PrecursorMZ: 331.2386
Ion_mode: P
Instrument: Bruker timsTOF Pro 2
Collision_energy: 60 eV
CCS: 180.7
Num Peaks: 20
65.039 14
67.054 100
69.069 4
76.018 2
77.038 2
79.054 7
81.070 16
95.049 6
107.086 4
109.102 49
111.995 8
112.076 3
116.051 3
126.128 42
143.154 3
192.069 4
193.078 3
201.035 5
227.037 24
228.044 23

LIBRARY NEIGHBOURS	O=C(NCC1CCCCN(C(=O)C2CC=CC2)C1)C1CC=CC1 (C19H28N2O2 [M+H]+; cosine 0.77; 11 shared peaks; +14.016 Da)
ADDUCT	[M+H]+
NEUTRAL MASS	330.2307
FORMULA	C20H30N2O2
PRECURSOR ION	C20H31N2O2+
RDBE	7
GROUPS	amide
SMILES	C1(C(=O)NCC2CCC(CNC(=O)C3CC=CC3)CC2)CC=CC1
